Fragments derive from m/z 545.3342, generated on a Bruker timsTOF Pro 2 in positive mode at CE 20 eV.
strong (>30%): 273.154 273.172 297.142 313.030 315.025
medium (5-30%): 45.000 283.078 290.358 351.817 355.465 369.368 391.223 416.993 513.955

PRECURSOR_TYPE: [2M+H]+. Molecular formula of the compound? C15H20N4O. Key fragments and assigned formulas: 273.172 C15H21N4O+.
